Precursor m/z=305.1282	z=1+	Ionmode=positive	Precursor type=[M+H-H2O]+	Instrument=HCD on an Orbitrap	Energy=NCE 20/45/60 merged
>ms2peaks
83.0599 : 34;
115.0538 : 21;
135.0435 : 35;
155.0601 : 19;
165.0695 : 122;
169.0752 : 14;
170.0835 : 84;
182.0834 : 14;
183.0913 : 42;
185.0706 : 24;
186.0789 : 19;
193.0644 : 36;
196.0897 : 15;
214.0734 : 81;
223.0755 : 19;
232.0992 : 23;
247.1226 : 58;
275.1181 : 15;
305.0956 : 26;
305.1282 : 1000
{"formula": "C19H18N2O3", "smiles": "Cn1ccnc1CC(O)(c1ccccc1)c1ccc2c(c1)OCO2"}
